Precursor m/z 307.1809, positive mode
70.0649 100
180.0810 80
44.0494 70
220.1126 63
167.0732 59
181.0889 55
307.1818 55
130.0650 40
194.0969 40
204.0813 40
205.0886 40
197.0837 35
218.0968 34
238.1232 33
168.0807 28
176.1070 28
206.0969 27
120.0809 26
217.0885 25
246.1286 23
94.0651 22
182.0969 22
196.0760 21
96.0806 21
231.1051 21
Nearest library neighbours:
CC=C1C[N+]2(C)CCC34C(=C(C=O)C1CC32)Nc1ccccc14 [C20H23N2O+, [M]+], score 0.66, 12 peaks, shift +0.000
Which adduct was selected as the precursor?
[M+H]+
Give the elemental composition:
C20H22N2O
Report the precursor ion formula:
C20H23N2O+
Note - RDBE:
11
What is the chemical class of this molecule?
Organoheterocyclic compounds > Indoles and derivatives > Indoles
To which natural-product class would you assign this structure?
Alkaloids; Tryptophan alkaloids; Corynanthe type
Which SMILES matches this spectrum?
C=CC12CN(C)C3CC14C(=Nc1ccccc14)C1CC2C3CO1
Library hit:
Koumine
Isolated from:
Gelsemium elegans
Which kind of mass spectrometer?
Orbitrap ID-X
CE:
NCE 60%
